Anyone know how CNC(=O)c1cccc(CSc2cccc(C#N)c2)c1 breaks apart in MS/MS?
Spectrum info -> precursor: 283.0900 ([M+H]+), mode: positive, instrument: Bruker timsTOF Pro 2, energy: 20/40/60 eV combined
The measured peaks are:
Moderate (5–30 %): m/z 89.0392,118.0417,149.0840
Major (> 30 %): m/z 90.0471,252.0486
